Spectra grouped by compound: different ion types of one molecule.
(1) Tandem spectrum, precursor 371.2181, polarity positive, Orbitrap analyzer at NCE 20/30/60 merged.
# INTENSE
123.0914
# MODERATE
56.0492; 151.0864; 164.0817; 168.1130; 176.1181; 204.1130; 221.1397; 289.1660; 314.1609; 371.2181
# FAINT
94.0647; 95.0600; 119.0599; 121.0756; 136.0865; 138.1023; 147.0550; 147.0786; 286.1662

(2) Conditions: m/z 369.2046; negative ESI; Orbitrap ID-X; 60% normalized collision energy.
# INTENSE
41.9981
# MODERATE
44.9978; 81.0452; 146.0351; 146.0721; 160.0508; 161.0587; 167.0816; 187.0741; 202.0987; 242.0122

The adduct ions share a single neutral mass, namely 370.2108 from 371.2181 as [M+H]+, 370.2119 from 369.2046 as [M-H]-.
1. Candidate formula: C19H26N6O2
2. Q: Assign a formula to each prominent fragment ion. from the [M-H]- precursor, 202.0987 C11H12N3O-, 146.0721 C8H8N3-, 81.0452 C4H5N2-, 41.9981 CNO-
3. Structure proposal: Cc1nn(C)c(C)c1CC(=O)NC1CC(=O)N(C2CC2)C1c1ccnn1C
